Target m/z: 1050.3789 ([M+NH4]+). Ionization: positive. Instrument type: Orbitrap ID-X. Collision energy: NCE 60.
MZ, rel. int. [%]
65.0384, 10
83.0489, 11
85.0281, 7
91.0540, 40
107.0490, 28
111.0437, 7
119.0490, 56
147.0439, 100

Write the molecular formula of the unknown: C49H60O24. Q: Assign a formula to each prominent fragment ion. 147.0439 C9H7O2+; 119.0490 C8H7O+; 91.0540 C7H7+. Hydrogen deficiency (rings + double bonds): 20. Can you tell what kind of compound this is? Organooxygen compounds / Carbohydrates and carbohydrate conjugates. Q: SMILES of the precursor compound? CC(=O)OC1C(C)OC(OC2C(C)OC(OC3C(C)OC(c4c(O)cc(OC5OC(CO)C(O)C5O)c(C(=O)CCc5ccc(O)cc5)c4O)C(O)C3O)C(O)C2OC(=O)C=Cc2ccc(O)cc2)C(O)C1O.
